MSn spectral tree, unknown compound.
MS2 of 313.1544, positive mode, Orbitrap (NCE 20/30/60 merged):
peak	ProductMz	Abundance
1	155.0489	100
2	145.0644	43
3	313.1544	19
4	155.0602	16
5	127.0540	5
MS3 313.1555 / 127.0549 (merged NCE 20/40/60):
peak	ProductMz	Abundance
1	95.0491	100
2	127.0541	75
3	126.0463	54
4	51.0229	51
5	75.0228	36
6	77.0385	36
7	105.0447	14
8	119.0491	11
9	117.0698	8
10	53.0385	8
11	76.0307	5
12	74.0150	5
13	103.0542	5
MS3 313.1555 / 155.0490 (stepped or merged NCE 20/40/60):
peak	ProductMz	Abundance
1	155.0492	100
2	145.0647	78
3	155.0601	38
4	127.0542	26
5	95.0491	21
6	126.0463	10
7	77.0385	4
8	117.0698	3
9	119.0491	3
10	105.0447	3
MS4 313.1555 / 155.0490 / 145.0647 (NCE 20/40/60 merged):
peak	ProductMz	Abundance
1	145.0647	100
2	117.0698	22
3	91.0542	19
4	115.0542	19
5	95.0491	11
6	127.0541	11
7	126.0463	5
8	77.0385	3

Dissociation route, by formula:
C18H21N2O3+, minus C8H14N2O3 gives C10H7+
C18H21N2O3+, minus C7H14N2O2 gives C11H7O+
{"adduct": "[M+H]+", "formula": "C18H20N2O3", "smiles": "O=C(O)CCN1CCN(C(=O)c2cccc3ccccc23)CC1"}
